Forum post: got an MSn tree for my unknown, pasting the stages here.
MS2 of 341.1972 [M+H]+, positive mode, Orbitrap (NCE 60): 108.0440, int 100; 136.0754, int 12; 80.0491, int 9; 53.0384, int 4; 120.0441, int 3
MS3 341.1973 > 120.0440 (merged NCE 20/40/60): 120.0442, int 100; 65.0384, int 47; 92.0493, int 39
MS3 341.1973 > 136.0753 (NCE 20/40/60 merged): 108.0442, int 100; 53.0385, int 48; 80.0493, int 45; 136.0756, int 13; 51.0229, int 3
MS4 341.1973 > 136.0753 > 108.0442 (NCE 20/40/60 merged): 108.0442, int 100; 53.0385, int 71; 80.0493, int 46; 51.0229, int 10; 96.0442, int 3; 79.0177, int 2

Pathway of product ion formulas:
C19H25N4O2+ -(C12H19N3O)-> C7H6NO+
C19H25N4O2+ -(C11H15N3O)-> C8H10NO+ -(C2H4)-> C6H6NO+
Which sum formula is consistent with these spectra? C19H24N4O2
What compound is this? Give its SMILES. CCOc1ccc(CN2CCN(C(=O)Cc3cccnc3)CC2)cn1
Give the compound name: 1-{4-[(6-ETHOXYPYRIDIN-3-YL)METHYL]PIPERAZIN-1-YL}-2-(PYRIDIN-3-YL)ETHAN-1-ONE
